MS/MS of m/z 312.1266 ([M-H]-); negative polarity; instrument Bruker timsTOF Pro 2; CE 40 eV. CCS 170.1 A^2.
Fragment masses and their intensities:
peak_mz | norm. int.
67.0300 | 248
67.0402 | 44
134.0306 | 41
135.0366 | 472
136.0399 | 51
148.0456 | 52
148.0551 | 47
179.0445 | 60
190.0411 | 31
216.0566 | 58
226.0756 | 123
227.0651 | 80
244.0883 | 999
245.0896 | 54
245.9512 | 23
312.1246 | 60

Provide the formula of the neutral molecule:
C16H16FN5O
Q: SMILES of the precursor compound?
O=C(c1cc(F)cc2[nH]cnc12)N1CCCC(n2ccnc2)C1
Identified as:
6-fluoro-4-[3-(1H-imidazol-1-yl)piperidine-1-carbonyl]-1H-1,3-benzodiazole
